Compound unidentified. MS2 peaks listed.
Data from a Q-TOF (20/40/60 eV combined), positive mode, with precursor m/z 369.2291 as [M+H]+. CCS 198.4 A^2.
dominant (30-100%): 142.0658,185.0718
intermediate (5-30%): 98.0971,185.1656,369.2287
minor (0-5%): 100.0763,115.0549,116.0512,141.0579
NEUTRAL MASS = 368.2212
PRECURSOR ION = C21H29N4O2+
FRAGMENTS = 185.1656 C10H21N2O+, 185.0718 C11H9N2O+, 142.0658 C10H8N+, 98.0971 C6H12N+
DIAGNOSTIC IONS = 100.0763 = methylene-morpholinium
FORMULA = C21H28N4O2
RDBE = 10
GROUPS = tertiary amine; urea; benzene ring; pyridine; piperidine; morpholine
SMILES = O=C(NCc1cccc2cccnc12)N1CCC(CN2CCOCC2)CC1
NAME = 4-[(morpholin-4-yl)methyl]-N-[(quinolin-8-yl)methyl]piperidine-1-carboxamide
